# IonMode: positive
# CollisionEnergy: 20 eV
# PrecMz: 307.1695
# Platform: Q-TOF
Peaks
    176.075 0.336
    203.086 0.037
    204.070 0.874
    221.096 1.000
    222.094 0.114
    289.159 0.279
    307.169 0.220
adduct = [M+H]+
neutral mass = 306.1613
candidate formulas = C14H22N6S (-1.4 ppm), C13H26N2O4S (+2.9 ppm), C16H22F4O (+5.0 ppm), C15H27ClO4 (+8.0 ppm); 23 CHNOPSFCl formulas within 10 ppm
formula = C13H26N2O4S
fragments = 289.159 C13H25N2O3S+, 221.096 C8H17N2O3S+, 204.070 C8H14NO3S+, 203.086 C8H15N2O2S+, 176.075 C7H14NO2S+
smiles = CCS(=O)(=O)N1CCCC(C(=O)NC(C)(C)CCO)C1
